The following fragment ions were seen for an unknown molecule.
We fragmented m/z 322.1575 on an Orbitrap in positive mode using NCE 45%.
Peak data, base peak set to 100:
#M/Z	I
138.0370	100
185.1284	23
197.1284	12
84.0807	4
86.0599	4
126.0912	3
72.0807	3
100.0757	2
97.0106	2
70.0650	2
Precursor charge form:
[M+H]+
Empirical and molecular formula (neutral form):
C16H23N3O2S
Putative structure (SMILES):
O=C(C1CN(Cc2nc3c(s2)CCC3)CCO1)N1CCCC1
